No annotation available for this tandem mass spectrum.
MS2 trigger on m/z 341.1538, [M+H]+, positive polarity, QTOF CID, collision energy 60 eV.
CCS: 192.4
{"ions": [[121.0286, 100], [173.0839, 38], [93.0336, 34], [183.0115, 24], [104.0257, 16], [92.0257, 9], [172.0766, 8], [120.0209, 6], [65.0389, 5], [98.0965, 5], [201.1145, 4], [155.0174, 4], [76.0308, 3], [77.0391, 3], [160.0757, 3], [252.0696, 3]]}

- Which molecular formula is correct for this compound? C16H24N2O4S
- Translate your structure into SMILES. CC(C)(O)CN1CCN(C(=O)c2ccc(S(C)(=O)=O)cc2)CC1
- Identified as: 1-[4-(4-methanesulfonylbenzoyl)piperazin-1-yl]-2-methylpropan-2-ol
